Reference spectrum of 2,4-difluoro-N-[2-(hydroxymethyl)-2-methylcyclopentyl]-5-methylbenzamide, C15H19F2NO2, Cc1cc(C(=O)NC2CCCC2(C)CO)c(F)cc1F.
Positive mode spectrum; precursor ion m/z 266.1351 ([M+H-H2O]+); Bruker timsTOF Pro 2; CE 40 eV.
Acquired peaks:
> 30 %: 155.031 [C8H5F2O+]
5–30 %: 95.086 [C7H11+] 127.036 [C7H5F2+] 172.058 [C8H8F2NO+]
≤ 5 %: 67.054 [C5H7+] 101.021
